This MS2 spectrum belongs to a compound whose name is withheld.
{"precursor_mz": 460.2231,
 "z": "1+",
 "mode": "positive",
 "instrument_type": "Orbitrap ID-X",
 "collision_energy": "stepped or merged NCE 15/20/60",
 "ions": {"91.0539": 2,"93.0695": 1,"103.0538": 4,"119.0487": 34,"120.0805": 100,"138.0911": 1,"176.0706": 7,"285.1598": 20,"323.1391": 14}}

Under [M+H]+, neutral M equals 460.2231 - 1.0073 = 459.2158 Da.
Formula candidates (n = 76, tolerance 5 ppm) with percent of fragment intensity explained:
C27H29N3O4 0.0 ppm, 100%
C17H27F2N9O4 +0.9 ppm, 100%
C20H29N9O2S -1.5 ppm, 100%
C22H30ClN7O2 +1.9 ppm, 100%
C21H30N7O3P +2.3 ppm, 100%
Candidate C27H29N3O4 preferred (0.0 ppm, RDBE 15); candidates such as C17H27F2N9O4 achieve the same coverage only with more heteroatom kinds.
Fragment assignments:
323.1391 C19H19N2O3+, loss of C8H11NO
285.1598 C17H21N2O2+, loss of C10H9NO2
176.0706 C10H10NO2+, loss of C17H20N2O2
120.0805 C8H10N+, loss of C19H20N2O4; phenylalanine immonium
119.0487 C8H7O+, loss of C19H23N3O3
103.0538 C8H7+, loss of C19H23N3O4
Solution: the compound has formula C27H29N3O4 and SMILES CCOc1ccc(NC(=O)C(Cc2ccccc2)NC(=O)CNC(=O)c2ccc(C)cc2)cc1.
